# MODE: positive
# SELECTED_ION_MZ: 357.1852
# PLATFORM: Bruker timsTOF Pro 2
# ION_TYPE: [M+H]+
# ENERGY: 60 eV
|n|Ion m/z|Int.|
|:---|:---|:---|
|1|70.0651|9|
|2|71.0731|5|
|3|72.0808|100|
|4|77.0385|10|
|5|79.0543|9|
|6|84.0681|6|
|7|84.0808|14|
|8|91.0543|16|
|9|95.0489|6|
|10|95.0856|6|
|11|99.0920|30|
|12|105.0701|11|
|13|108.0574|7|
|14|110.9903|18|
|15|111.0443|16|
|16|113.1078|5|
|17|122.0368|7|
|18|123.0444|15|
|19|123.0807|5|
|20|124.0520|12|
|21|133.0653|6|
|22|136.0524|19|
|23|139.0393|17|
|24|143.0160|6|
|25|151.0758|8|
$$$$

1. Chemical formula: C17H28N2O4S
2. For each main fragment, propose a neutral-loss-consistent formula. 105.0701 C8H9+; 99.0920 C5H11N2+; 84.0808 C5H10N+; 77.0385 C6H5+; 72.0808 C4H10N+
3. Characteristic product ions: 77.0385 = phenyl
4. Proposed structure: CCOc1cc(S(=O)(=O)N2CCN(CC)CC2)c(OCC)cc1C
